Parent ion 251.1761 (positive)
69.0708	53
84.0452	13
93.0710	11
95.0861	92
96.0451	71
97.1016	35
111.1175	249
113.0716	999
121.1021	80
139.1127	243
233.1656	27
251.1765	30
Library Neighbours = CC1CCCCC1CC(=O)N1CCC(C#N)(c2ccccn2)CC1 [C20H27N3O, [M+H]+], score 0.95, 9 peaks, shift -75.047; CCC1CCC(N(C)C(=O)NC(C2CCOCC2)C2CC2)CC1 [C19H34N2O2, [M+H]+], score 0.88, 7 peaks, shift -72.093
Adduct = [M+H]+
Formula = C14H22N2O2
Fragments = 139.1127 C9H15O+, 121.1021 C9H13+, 113.0716 C5H9N2O+, 111.1175 C8H15+, 95.0861 C7H11+
Smiles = Cc1conc1CNC(=O)CC1CCCCC1C
Instrument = Bruker timsTOF Pro 2
Collision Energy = 20 eV
Ccs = 162.4
